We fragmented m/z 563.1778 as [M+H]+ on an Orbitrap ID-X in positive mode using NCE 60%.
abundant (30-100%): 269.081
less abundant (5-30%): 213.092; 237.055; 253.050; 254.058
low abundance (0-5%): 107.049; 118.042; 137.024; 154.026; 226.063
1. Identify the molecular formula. C27H30O13
2. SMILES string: COc1ccc(-c2coc3cc(OC4OC(CO)C(O)C(O)C4OC4OCC(O)(CO)C4O)ccc3c2=O)cc1
3. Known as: Glycyroside
4. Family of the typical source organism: Fabaceae
